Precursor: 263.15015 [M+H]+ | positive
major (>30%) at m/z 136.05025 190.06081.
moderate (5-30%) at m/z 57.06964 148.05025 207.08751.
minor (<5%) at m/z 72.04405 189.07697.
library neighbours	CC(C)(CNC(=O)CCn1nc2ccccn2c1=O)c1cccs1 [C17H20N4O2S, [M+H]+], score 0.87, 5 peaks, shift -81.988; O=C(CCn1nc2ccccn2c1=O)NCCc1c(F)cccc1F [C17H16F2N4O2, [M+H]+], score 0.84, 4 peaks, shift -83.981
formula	C13H18N4O2
precursor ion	C13H19N4O2+
fragments	207.08751 C9H11N4O2+; 190.06081 C9H8N3O2+; 189.07697 C9H9N4O+; 148.05025 C7H6N3O+; 136.05025 C6H6N3O+; 57.06964 C4H9+
smiles	CC(C)(C)NC(=O)CCn1nc2ccccn2c1=O
instrument	Orbitrap ID-X
collision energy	30% (normalized)
